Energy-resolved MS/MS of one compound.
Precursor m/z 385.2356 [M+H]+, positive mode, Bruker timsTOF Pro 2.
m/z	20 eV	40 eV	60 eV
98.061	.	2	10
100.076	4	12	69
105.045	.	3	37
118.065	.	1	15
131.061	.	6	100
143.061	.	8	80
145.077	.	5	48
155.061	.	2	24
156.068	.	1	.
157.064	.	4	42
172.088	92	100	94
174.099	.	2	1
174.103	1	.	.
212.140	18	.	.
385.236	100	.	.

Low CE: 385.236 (C20H29N6O2+) most intense. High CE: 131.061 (C8H7N2+) most intense.
Main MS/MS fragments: 212.140 C10H18N3O2+; 172.088 C10H10N3+; 155.061 C10H7N2+; 145.077 C9H9N2+; 143.061 C9H7N2+; 131.061 C8H7N2+; 105.045 C6H5N2+; 100.076 C5H10NO+
Give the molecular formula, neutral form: C20H28N6O2
Structure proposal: Cn1cc(CN2CCN(C(=O)CN3CCOCC3)CC2)c(-c2cccnc2)n1
